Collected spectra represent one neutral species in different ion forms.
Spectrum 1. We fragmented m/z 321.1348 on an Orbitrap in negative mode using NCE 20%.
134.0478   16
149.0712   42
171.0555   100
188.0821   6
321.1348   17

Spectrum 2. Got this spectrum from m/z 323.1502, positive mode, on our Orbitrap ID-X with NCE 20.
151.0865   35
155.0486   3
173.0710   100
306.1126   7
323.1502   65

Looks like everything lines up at 322.1421 from 321.1348 as [M-H]-; 322.1429 from 323.1502 as [M+H]+ neutral.
formula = C18H18N4O2
fragments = from the [M-H]- precursor, 188.0821 C10H10N3O-, 171.0555 C10H7N2O-, 149.0712 C8H9N2O-, 134.0478 C7H6N2O-
smiles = COc1ccc(C=NNC(=O)CCc2nc3ccccc3[nH]2)cc1
